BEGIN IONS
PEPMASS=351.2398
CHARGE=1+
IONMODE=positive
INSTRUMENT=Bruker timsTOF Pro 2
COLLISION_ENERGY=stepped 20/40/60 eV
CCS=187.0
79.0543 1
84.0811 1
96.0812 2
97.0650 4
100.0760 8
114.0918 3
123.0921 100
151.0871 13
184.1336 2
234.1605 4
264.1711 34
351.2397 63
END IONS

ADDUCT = [M+H]+
NEUTRAL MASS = 350.2318
PRECURSOR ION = C18H31N4O3+
FRAGMENTS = 264.1711 C14H22N3O2+, 151.0871 C8H11N2O+, 123.0921 C7H11N2+
NEUTRAL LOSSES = C4H9NO (morpholine) to 264.1711
DIAGNOSTIC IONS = 100.0760 = methylene-morpholinium
FORMULA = C18H30N4O3
RDBE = 6
GROUPS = amide, tertiary amine, morpholine, pyrazole
SMILES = C1COCCN1C(CNC(=O)Cc1c(C)nn(C)c1C)C1CCOC1
